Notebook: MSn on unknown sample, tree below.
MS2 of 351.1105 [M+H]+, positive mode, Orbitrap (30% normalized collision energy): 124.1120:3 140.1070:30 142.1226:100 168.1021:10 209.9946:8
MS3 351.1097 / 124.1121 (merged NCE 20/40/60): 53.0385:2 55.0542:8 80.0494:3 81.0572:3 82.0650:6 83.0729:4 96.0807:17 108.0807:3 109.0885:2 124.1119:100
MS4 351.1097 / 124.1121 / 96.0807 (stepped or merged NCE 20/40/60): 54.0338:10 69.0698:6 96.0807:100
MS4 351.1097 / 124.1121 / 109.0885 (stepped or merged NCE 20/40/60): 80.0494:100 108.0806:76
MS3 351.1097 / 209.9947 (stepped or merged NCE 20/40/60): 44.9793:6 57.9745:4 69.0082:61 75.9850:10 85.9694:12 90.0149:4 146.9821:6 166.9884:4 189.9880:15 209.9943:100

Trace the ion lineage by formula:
C13H18F3N4O2S+, minus C5H4F3N3O2S gives C8H14N+, minus C2H4 gives C6H10N+
C13H18F3N4O2S+, minus C5H4F3N3O2S gives C8H14N+, minus CH3 gives C7H11N+
C13H18F3N4O2S+, minus C8H15NO gives C5H3F3N3OS+
{"formula": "C13H17F3N4O2S", "smiles": "O=C(Nc1nnc(CC(F)(F)F)s1)N1CCCC1C1CCCO1"}
